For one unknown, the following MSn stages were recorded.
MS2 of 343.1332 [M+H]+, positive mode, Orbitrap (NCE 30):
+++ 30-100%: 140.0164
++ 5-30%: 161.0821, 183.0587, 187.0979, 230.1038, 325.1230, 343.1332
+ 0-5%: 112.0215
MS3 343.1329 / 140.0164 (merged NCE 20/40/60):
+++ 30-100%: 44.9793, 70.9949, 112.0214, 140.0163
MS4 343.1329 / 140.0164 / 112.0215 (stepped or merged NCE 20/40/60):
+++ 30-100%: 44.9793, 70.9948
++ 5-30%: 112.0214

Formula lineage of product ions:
C16H19N6OS+, minus C10H13N5 gives C6H6NOS+, minus CO gives C5H6NS+
Question: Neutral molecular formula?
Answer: C16H18N6OS
Question: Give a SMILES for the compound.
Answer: Cc1nc(C)c(C(=O)NCCNc2cc(-n3cccc3)ncn2)s1
